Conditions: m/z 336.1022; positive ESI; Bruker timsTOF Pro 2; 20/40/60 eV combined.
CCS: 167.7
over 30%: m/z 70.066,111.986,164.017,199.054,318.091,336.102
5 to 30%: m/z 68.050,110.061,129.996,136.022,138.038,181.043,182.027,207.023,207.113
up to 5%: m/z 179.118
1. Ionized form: [M+H]+
2. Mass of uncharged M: 335.0940
3. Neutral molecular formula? C15H17N3O4S
4. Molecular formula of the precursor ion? C15H18N3O4S+
5. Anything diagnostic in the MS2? 70.066 = pyrrolinium (proline/pyrrolidine immonium)
6. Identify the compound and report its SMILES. c1(CC(=O)N2CCCC2c2nc(C(=O)O)cs2)c(C)noc1C
7. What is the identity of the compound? 2-{1-[2-(3,5-dimethyl-1,2-oxazol-4-yl)acetyl]pyrrolidin-2-yl}-1,3-thiazole-4-carboxylic acid
